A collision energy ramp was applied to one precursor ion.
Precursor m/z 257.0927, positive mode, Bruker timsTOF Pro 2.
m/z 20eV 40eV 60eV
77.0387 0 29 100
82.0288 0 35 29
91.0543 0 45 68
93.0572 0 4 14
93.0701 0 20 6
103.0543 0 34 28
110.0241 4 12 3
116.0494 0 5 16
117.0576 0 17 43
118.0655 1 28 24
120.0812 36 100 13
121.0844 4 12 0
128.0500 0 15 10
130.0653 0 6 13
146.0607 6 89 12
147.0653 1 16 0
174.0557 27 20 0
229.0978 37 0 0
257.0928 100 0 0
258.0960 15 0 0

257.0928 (C14H13N2O3+) dominates at low energy and 77.0387 (C6H5+) at high energy.
Question: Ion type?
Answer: [M+H-CH3OH]+
Question: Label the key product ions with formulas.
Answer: 229.0978 C13H13N2O2+; 174.0557 C10H8NO2+; 146.0607 C9H8NO+; 130.0653 C9H8N+; 128.0500 C9H6N+; 120.0812 C8H10N+; 118.0655 C8H8N+; 117.0576 C8H7N+
Question: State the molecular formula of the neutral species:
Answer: C15H16N2O4
Question: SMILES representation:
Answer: COC(=O)c1cc(NC(=O)Cc2ccon2)cc(C)c1C
Question: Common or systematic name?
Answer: methyl 2,3-dimethyl-5-[2-(1,2-oxazol-3-yl)acetamido]benzoate
